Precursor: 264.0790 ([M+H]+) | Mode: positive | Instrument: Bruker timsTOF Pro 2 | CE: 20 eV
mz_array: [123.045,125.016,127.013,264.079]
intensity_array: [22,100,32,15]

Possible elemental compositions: C9H11F2N3O4 (-0.1 ppm), C14H14ClNO2 (+1.6 ppm), C11H15ClFNO3 (-2.8 ppm), C12H13N3O2S (-4.3 ppm), C8H14F4NO2P (+7.2 ppm); 29 CHNOPSFCl formulas within 10 ppm. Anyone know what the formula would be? C14H14ClNO2. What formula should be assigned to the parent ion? C14H15ClNO2+. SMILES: CCc1occc1C(=O)NCc1ccc(Cl)cc1.
